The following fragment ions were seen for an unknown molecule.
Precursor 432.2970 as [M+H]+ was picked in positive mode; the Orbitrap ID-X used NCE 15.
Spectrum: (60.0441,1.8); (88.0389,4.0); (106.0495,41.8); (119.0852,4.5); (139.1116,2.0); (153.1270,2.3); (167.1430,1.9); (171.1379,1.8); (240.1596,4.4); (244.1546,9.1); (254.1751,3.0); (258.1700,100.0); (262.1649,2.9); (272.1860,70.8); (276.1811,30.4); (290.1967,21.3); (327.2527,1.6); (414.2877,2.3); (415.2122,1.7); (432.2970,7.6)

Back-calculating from [M+H]+, 432.2970 - 1.0073 yields a neutral mass of 431.2897 Da.
Candidate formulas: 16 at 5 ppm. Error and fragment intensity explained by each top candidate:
C23H37N5O3 +0.2 ppm, 96%
C20H38FN5O4 -2.5 ppm, 83%
C22H41NO7 +3.3 ppm, 97%
Top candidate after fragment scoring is C22H41NO7 at +3.3 ppm with RDBE 3.
Top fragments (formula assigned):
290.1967 C14H28NO5+, loss of C8H14O2
276.1811 C13H26NO5+, loss of C9H16O2
272.1860 C14H26NO4+, loss of C8H16O3
258.1700 C13H24NO4+, loss of C9H18O3
244.1546 C12H22NO4+, loss of C10H20O3
119.0852 C9H11+, loss of C13H31NO7
106.0495 C3H8NO3+, loss of C19H34O4
Annotated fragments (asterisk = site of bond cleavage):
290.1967 *C(CO)NC(=O)CC(*)OC(=O)CC(O)CCC(C)CC
276.1811 *OC(CCCCC(C)C)CC(=O)NC(CO)C(=O)O
258.1700 *C(CCCCC(C)C)CC(=O)NC(CO)C(=O)O
106.0495 *NC(CO)C(=O)O
Hence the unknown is C(CC(O)CC(=O)OC(CCCCC(C)C)CC(=O)NC(CO)C(=O)O)C(C)CC, corresponding to C22H41NO7.
How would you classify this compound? Carboxylic acids and derivatives / Amino acids, peptides, and analogues
